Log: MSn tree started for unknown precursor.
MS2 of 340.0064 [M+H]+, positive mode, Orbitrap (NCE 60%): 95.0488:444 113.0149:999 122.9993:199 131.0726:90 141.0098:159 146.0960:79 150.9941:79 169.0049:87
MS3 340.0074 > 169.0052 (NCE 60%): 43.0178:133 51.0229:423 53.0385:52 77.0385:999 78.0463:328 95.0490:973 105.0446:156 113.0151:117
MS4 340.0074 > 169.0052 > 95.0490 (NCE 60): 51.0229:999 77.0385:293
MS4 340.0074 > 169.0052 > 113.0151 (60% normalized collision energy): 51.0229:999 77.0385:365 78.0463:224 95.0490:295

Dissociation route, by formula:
C11H15ClNO5S2+ -(C3H9NO3S2)-> C8H6ClO2+ -(C2O2)-> C6H6Cl+
Question: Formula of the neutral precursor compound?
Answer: C11H14ClNO5S2
Question: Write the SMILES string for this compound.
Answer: S(=O)(=O)(NCC[S+](C)[O-])c1cc(Cl)cc(C(=O)O)c1C
